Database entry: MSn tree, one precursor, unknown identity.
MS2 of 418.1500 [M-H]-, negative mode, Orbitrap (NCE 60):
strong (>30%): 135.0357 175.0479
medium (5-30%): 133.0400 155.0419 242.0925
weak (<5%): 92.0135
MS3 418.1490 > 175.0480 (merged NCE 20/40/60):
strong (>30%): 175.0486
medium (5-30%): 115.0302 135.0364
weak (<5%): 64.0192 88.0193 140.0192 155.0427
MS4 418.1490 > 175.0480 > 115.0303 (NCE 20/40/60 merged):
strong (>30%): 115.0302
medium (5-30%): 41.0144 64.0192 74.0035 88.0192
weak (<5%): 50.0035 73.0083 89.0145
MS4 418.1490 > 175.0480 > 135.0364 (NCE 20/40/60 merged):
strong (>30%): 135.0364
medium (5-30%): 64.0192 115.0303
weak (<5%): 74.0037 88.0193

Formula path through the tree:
C20H19F3N5O2- -(C13H13N3O2)-> C7H6F3N2- -(F3H3)-> C7H3N2-
C20H19F3N5O2- -(C13H13N3O2)-> C7H6F3N2- -(F2H2)-> C7H4FN2-
{"formula": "C20H20F3N5O2", "smiles": "CN(c1ncccc1C(F)(F)F)C1CCCN(C(=O)c2cc(-c3ccco3)[nH]n2)C1"}
